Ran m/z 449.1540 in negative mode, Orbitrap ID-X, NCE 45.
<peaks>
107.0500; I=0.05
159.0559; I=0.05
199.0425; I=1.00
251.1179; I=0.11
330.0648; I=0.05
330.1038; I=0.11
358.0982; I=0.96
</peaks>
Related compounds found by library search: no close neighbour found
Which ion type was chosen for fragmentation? [M-H]-
Formulas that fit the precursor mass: C25H26N2O4S (-0.1 ppm), C12H25F3N8O5S (-1.8 ppm), C25H24ClFN4O (-2.2 ppm); 127 CHNOPSFCl formulas within 5 ppm
What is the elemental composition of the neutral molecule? C25H26N2O4S
What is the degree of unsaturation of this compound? 14
Top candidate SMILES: CCOc1ccc(C)cc1S(=O)(=O)Nc1ccc2c(c1)CCC(=O)N2Cc1ccccc1
